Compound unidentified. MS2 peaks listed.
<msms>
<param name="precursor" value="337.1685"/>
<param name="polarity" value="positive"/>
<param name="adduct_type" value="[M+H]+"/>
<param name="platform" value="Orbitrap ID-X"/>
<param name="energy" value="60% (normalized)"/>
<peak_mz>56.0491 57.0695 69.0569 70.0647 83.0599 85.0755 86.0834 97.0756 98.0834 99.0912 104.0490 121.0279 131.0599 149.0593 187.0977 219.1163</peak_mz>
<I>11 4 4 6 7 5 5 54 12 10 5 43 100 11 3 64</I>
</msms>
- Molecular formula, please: C16H24N4O2S
- Identify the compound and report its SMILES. CCCCS(=O)(=O)N1CCN(Cc2nc3ccccc3[nH]2)CC1
